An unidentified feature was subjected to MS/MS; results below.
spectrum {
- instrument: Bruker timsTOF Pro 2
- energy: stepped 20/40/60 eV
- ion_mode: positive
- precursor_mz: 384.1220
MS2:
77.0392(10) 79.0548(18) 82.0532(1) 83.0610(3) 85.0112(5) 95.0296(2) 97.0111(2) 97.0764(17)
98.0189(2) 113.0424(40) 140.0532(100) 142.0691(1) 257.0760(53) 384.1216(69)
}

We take [M+H]+, so the intact neutral weighs 384.1220 - 1.0073 = 383.1147 Da.
130 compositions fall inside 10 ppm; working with C17H22FN3O2S2 (+2.5 ppm; RDBE 8).
Assigned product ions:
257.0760 C11H14FN2O2S+, loss of C6H9NS
140.0532 C7H10NS+, loss of C10H13FN2O2S
97.0764 C5H9N2+, loss of C12H14FNO2S2
79.0548 C6H7+, loss of C11H16FN3O2S2
Here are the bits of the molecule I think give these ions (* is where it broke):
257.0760 *CN1CCN(S(=O)(=O)c2ccc(F)cc2)CC1
140.0532 *Cc1ncc(C(C)C)s1
97.0764 *CN1CCN(*)CC1
79.0548 *c1ccc(*)cc1
This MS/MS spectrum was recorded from CC(C)c1cnc(CN2CCN(S(=O)(=O)c3ccc(F)cc3)CC2)s1, which has the formula C17H22FN3O2S2.
